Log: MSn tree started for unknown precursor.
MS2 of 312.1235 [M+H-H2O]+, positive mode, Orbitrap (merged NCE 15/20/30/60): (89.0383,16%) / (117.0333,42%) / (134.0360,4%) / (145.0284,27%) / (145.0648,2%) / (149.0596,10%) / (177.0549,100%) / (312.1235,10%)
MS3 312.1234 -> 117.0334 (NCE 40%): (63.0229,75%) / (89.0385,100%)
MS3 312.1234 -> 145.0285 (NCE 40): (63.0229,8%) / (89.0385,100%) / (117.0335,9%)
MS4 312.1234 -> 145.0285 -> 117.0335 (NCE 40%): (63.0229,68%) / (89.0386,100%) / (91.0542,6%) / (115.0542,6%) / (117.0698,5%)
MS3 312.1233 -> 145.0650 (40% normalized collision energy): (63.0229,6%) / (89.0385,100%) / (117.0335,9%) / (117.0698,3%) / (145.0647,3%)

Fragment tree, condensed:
C18H18NO4+ -(C10H13NO3)-> C8H5O+
C18H18NO4+ -(C9H13NO2)-> C9H5O2+ -(CO)-> C8H5O+
C18H18NO4+ -(C8H9NO3)-> C10H9O+
FORMULA	C18H19NO5
NAME	N-trans-Feruloyloctopamine
SMILES	c1(C=CC(=O)NCC(O)c2ccc(O)cc2)ccc(O)c(OC)c1
REPORTED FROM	Solanum melongena, Caroxylon tetrandrum, among others
